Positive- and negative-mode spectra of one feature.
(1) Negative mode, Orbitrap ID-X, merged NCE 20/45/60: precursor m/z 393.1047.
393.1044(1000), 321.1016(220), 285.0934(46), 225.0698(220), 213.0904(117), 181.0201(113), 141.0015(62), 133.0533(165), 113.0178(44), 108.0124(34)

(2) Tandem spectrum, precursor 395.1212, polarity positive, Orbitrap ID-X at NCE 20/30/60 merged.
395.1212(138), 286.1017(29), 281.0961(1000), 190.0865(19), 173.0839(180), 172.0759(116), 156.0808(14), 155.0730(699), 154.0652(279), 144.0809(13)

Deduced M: 394.1120 from 393.1047 as [M-H]-, 394.1139 from 395.1212 as [M+H]+.
FORMULA	C17H22N4O3S2
FRAGMENTS	from the [M-H]- precursor, 225.0698 C10H13N2O2S-, 113.0178 C4H5N2S-, 108.0124 C2H6NO2S-
SMILES	Cc1cnc(NC(=O)c2cc(S(=O)(=O)N(C)C)ccc2N2CCCC2)s1
